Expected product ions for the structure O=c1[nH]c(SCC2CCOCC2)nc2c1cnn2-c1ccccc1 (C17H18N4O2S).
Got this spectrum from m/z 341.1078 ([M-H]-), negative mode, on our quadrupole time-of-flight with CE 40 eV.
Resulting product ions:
30-100%: 168.0565, 211.0623 [C11H7N4O-], 243.0346 [C11H7N4OS-] | 5-30%: 141.0457, 143.0612, 256.0432, 341.1073 [C17H17N4O2S-] | 0-5%: 184.0519, 242.0264
Collision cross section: 185.2
